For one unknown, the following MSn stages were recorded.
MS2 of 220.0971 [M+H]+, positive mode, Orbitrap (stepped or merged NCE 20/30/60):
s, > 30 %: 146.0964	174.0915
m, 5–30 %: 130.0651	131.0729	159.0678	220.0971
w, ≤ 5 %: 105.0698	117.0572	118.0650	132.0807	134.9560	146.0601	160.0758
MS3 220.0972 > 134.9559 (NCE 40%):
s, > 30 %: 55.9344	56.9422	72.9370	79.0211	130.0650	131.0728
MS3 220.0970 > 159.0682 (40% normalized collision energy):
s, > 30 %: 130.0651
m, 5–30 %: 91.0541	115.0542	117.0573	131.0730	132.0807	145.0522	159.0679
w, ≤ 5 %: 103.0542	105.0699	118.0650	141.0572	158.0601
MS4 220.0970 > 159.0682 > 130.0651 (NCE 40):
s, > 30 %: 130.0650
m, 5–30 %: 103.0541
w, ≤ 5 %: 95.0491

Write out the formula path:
C12H14NO3+ -(C2H5O2)-> C10H9NO+ -(CHO)-> C9H8N+
formula	C12H13NO3
name	1,4-dimethyl-2-oxo-1,2,3,4-tetrahydroquinoline-4-carboxylic acid
smiles	CN1C(=O)CC(C)(C(=O)O)c2ccccc21
